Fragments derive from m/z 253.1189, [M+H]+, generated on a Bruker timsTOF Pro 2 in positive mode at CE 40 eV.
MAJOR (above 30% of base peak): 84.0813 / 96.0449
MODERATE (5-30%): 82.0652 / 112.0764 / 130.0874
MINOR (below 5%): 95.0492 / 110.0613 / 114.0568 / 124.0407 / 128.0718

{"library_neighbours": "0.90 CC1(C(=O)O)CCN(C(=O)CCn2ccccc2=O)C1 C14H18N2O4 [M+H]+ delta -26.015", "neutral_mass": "252.1110", "candidate_formulas": "C12H16N2O4 (+2.4 ppm), C13H12N6 (-2.9 ppm), C10H21FN2S2 (-5.5 ppm), C12H16F4O (-8.3 ppm); 14 CHNOPSFCl formulas within 10 ppm", "formula": "C12H16N2O4", "smiles": "c1c(CC(=O)N2CCC(C)(C(=O)O)C2)noc1C"}
